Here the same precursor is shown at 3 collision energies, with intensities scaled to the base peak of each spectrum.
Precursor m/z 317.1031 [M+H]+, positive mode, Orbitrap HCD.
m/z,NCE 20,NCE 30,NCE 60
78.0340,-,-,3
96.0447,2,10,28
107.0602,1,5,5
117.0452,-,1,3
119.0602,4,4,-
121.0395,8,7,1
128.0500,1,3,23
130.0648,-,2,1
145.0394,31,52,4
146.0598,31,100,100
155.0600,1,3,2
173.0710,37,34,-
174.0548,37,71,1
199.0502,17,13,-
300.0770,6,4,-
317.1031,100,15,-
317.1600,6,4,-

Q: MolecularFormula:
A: C18H12N4O2
Q: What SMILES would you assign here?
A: O=C(Nc1cc(-c2ccccn2)no1)c1ccc2ccccc2n1
Q: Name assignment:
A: N-[3-(PYRIDIN-2-YL)-1,2-OXAZOL-5-YL]QUINOLINE-2-CARBOXAMIDE
